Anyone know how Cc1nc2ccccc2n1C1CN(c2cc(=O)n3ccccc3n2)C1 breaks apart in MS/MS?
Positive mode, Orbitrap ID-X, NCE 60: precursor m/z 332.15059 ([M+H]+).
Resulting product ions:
(78.03356 7)
(96.04404 80)
(105.04445 5)
(107.06010 5)
(133.07579 27) <C8H9N2+>
(145.03946 100) <C8H5N2O+>
(146.07111 25) <C8H8N3+>
(159.09158 5) <C10H11N2+>
